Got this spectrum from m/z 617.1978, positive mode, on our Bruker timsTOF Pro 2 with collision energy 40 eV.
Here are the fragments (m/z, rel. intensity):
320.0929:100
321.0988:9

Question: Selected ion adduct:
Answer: [2M+Na]+
Question: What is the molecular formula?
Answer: C14H19NO4S
Question: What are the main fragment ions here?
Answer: 320.0929 C14H19NNaO4S+
Question: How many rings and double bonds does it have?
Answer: 6
